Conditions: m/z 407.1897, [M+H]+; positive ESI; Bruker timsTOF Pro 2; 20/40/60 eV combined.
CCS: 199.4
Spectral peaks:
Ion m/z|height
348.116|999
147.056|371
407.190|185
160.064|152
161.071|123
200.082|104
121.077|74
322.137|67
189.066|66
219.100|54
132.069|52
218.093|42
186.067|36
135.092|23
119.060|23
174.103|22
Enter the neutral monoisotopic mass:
406.1816
Parent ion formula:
C20H25F2N4O3+
Interpreted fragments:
348.116 C17H16F2N3O3+; 200.082 C11H10N3O+; 161.071 C9H9N2O+; 160.064 C9H8N2O+; 147.056 C8H7N2O+
Top-ranked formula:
C20H24F2N4O3
Double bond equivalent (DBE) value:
10
Propose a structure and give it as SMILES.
CC(C)NC(=O)c1cnn2c1CC(CNC(=O)COc1ccc(F)cc1F)CC2
Assigned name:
5-{[2-(2,4-difluorophenoxy)acetamido]methyl}-N-(propan-2-yl)-4H,5H,6H,7H-pyrazolo[1,5-a]pyridine-3-carboxamide
